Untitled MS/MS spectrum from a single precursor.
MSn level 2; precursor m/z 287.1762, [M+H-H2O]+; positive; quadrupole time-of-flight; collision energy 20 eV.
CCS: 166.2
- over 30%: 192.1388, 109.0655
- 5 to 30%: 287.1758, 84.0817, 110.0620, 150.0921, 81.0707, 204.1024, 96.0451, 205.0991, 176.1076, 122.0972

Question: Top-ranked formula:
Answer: C17H24N2O3
Question: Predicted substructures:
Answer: amide, alcohol, pyridine, piperidine
Question: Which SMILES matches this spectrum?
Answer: CC(O)(CC(=O)N1CCC(Oc2ccccn2)CC1)C1CC1
